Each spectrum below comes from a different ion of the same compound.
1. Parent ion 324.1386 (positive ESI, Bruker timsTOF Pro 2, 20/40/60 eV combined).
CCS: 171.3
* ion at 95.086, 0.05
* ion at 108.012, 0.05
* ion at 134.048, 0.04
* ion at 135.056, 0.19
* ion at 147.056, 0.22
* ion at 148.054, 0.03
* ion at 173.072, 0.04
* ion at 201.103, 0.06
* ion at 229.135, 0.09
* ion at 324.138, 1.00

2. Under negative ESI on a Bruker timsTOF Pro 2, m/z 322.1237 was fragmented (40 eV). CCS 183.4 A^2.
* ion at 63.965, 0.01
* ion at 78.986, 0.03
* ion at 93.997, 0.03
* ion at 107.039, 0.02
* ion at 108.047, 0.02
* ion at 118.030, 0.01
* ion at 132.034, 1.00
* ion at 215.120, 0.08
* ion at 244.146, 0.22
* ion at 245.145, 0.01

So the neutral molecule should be 323.1313 from 324.1386 as [M+H]+; 323.1310 from 322.1237 as [M-H]-.
{"formula": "C15H21N3O3S", "fragments": "from the [M+H]+ precursor, 229.135 C14H17N2O+, 201.103 C12H13N2O+, 147.056 C8H7N2O+, 135.056 C7H7N2O+, 108.012 C2H6NO2S+", "smiles": "N(CCC1CCCCN1c1nc2ccccc2o1)S(C)(=O)=O"}
